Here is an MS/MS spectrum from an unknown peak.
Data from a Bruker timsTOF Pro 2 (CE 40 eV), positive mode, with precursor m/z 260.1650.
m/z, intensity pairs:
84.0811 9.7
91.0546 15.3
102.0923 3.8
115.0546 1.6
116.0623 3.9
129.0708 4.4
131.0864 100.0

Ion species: [M+H]+
Assigned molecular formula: C16H21NO2
Report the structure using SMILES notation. O=C(C1CCCc2ccccc21)N1CCC(O)CC1
Assigned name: 1-(1,2,3,4-tetrahydronaphthalene-1-carbonyl)piperidin-4-ol
